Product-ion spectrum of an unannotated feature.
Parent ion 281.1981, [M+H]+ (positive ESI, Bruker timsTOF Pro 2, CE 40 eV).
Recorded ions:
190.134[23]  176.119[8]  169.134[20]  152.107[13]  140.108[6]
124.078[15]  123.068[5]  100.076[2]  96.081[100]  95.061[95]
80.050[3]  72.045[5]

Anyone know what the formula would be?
C14H24N4O2
Name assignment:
2-{3-hydroxy-1-[(4-methyl-1H-pyrazol-3-yl)methyl]piperidin-3-yl}-N,N-dimethylacetamide
Proposed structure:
C1CCN(Cc2n[nH]cc2C)CC1(O)CC(=O)N(C)C
